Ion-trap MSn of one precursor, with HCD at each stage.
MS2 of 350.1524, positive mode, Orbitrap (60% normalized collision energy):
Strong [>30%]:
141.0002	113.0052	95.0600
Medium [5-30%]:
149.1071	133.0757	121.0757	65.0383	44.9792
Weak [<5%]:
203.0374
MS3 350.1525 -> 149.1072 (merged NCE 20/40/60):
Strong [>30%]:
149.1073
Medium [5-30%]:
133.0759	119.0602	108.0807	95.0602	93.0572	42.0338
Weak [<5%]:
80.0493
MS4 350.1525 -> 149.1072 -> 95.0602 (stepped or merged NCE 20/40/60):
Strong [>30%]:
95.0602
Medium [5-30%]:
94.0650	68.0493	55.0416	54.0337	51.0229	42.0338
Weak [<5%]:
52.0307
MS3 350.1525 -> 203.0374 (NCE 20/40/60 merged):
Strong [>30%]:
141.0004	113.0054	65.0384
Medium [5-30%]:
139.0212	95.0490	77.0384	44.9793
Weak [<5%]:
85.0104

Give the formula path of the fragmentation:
C17H24N3O3S+ -(C8H11NO3S)-> C9H13N2+ -(C4H6)-> C5H7N2+
Name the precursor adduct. [M+H]+. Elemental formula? C17H23N3O3S. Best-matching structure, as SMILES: CCOc1ccccc1S(=O)(=O)N1CCCC(c2cnn(C)c2)C1.
